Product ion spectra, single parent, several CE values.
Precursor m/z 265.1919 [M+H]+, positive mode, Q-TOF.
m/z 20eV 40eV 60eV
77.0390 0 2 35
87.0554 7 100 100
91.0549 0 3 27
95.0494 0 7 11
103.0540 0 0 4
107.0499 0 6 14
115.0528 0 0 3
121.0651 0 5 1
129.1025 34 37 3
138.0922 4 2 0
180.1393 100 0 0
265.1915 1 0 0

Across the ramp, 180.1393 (C11H18NO+) is the base peak at the low end and 87.0554 (C3H7N2O+) at the high end.
What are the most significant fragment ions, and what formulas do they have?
180.1393 C11H18NO+, 129.1025 C6H13N2O+, 107.0499 C7H7O+, 95.0494 C6H7O+, 91.0549 C7H7+, 87.0554 C3H7N2O+, 77.0390 C6H5+
Q: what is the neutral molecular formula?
C15H24N2O2
Deduced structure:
CC(C)NC(=O)NCCOc1ccccc1C(C)C
